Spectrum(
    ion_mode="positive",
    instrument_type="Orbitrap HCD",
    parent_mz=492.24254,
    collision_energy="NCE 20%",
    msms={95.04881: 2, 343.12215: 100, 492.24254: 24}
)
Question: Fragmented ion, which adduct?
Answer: [M+H]+
Question: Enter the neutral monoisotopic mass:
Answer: 491.2355
Question: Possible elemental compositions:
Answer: C27H33N5O2S (-0.5 ppm), C19H43ClN3O5PS (+0.6 ppm), C27H30FN5O3 (+4.1 ppm), C23H35F2NO8 (+4.5 ppm); 94 CHNOPSFCl formulas within 5 ppm
Question: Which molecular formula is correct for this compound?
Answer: C27H33N5O2S
Question: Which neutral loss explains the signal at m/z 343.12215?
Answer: C10H15N
Question: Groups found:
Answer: amide, methoxy, aniline nitrogen, thioether, benzene ring, piperazine, pyrimidine
Question: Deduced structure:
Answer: COc1ccccc1N1CCN(c2cc(SCC(=O)NC(C)CCc3ccccc3)ncn2)CC1
Question: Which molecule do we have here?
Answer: 2-({6-[4-(2-METHOXYPHENYL)PIPERAZIN-1-YL]PYRIMIDIN-4-YL}SULFANYL)-N-(4-PHENYLBUTAN-2-YL)ACETAMIDE
